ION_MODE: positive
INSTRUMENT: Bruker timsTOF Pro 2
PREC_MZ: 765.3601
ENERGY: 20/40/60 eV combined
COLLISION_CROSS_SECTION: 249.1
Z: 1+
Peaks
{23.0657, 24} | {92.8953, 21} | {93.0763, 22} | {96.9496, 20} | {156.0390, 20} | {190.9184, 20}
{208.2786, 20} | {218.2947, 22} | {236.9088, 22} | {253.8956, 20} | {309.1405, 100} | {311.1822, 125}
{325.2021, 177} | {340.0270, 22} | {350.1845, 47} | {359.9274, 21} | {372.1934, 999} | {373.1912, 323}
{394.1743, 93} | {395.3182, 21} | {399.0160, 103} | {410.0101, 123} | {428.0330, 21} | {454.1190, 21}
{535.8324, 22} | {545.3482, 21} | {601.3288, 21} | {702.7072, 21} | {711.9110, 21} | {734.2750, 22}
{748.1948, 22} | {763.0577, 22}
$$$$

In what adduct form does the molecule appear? [2M+Na]+. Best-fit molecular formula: C20H25N3O4. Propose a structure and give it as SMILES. CC(C)(C)C(C(=O)O)C(=O)N1CCN(C(=O)c2cc3ccccc3[nH]2)CC1. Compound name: 2-[4-(1H-indole-2-carbonyl)piperazine-1-carbonyl]-3,3-dimethylbutanoic acid.
